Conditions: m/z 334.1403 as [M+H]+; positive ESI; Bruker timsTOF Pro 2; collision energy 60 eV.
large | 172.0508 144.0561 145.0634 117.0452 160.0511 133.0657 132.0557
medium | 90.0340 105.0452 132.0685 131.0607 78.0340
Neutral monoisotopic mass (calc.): 333.1325
Which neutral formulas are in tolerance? C8H21ClFN7O4 (+0.8 ppm), C16H19N3O5 (+1.7 ppm), C12H26F2NO3PS (-2.7 ppm), C9H19F4N7S (-8.6 ppm); 55 CHNOPSFCl formulas within 10 ppm
Molecular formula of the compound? C16H19N3O5
Formula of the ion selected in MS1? C16H20N3O5+
Report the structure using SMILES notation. C(OCC(=O)Nc1ccn2ncc(C(=O)OC)c2c1)C1CCCO1
